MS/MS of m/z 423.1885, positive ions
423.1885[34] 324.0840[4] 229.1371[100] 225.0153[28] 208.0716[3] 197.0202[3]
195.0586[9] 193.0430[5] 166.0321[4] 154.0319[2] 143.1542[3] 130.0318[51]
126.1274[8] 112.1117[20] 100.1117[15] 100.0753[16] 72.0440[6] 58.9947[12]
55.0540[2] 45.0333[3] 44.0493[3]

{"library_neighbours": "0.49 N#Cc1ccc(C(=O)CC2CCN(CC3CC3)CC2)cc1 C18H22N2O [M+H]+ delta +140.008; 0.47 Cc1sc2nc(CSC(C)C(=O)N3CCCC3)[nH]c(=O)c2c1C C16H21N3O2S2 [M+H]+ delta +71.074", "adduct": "[M+H]+", "neutral_mass": "422.1810", "candidate_formulas": "C27H28ClFO (-0.1 ppm), C20H36ClO3PS (+0.2 ppm), C20H30N4O2S2 (+0.5 ppm), C19H26N4O7 (+2.5 ppm), C18H35N2O3PS2 (-3.4 ppm); 80 CHNOPSFCl formulas within 5 ppm", "formula": "C20H30N4O2S2", "smiles": "Cc1sc2nc(CSC(C)C(=O)NCCN3CCCC(C)C3)[nH]c(=O)c2c1C", "instrument": "Orbitrap ID-X", "collision_energy": "NCE 20/30/60 merged"}
